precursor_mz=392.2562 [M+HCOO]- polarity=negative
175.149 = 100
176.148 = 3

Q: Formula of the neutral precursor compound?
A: C20H33N3O2
Q: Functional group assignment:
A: amide; urea; benzene ring
Q: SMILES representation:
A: Cc1cc(C(C)(C)C)cc(C)c1CCNC(=O)C(NC(N)=O)C(C)C
Q: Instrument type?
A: Bruker timsTOF Pro 2
Q: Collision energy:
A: 60 eV
Q: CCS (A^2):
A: 206.7
